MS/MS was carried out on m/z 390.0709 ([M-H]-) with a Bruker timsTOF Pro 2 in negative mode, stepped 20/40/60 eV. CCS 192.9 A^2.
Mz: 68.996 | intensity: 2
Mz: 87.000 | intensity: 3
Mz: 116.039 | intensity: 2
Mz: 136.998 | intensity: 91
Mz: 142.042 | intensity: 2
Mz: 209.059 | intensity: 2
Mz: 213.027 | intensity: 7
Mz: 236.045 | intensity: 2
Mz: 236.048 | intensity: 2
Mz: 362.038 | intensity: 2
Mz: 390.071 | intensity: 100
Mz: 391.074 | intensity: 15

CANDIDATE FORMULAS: C16H15ClFN7S (-0.1 ppm), C18H12F3N3O4 (+0.5 ppm), C26H14ClNO (+4.6 ppm), C20H19ClFNO2S (-7.0 ppm); 172 CHNOPSFCl formulas within 10 ppm
FORMULA: C18H12F3N3O4
FRAGMENTS: 136.998 C3F3N2O-
SMILES: O=C(Nc1cccc2c1OCCO2)c1ccc(-c2noc(C(F)(F)F)n2)cc1
